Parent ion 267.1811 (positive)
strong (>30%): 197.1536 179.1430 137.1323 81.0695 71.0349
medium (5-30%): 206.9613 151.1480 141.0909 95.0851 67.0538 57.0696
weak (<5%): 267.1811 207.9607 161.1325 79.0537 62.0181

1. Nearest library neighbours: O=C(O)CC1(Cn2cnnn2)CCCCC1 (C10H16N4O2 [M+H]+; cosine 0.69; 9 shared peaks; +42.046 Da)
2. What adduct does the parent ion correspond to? [M+H]+
3. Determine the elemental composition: C13H22N4O2
4. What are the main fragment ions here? 197.1536 C12H21O2+, 179.1430 C12H19O+, 141.0909 C8H13O2+, 137.1323 C10H17+, 95.0851 C7H11+, 81.0695 C6H9+, 71.0349 CH3N4+, 57.0696 C4H9+
5. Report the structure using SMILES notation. CC(C)(C)C1CCC(CC(=O)O)(n2cnnn2)CC1
6. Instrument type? Orbitrap ID-X
7. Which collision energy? stepped or merged NCE 15/20/60
